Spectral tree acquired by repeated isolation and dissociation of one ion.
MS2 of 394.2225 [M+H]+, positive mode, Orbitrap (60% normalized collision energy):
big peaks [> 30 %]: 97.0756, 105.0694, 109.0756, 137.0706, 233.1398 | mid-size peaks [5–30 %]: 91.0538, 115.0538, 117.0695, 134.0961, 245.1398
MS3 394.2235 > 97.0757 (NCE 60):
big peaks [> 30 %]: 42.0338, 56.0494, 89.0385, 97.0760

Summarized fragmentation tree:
C22H28N5O2+ -(C17H19N3O2)-> C5H9N2+
{"formula": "C22H27N5O2", "smiles": "CCCc1cc(=O)n(CC(=O)NCCc2ccccc2)c(-n2nc(C)cc2C)n1"}
